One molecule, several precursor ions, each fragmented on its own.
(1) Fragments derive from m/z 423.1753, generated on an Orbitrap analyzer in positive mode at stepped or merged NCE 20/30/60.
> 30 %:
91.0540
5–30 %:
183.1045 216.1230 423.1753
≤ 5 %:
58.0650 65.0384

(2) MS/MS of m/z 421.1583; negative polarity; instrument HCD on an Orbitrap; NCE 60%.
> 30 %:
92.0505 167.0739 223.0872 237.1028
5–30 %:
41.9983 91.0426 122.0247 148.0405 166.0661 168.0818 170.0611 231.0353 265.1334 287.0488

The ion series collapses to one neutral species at 422.1680 from 423.1753 as [M+H]+; 422.1656 from 421.1583 as [M-H]-.
Formula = C24H26N2O3S
Fragments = from the [M-H]- precursor, 287.0488 C14H11N2O3S-, 231.0353 C12H9NO2S-, 168.0818 C12H10N-, 92.0505 C6H6N-, 91.0426 C6H5N-
Smiles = CCCCN(Cc1ccccc1)C(=O)c1ccc(S(=O)(=O)Nc2ccccc2)cc1
